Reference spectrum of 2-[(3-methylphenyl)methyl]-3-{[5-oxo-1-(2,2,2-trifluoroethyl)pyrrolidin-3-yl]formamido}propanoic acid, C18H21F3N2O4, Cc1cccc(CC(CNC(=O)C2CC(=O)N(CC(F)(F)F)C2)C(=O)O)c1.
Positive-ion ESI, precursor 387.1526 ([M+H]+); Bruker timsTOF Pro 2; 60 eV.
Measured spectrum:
m/z: 91.055 103.055 105.070 110.022 112.037 115.055 116.063 128.062 129.070 131.086 138.053 146.041 147.081 159.081 166.048
I(rel): 86 3 5 2 5 27 53 5 26 100 3 3 6 74 3
assignment: [C7H7+] [C8H7+] [C8H9+] [C3H3F3N+] [C3H5F3N+] - - [C10H8+] [C10H9+] [C10H11+] [C5H7F3N+] [C6H6F2NO+] [C10H11O+] [C11H11O+] [C6H7F3NO+]
Ion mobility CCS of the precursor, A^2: 178.4
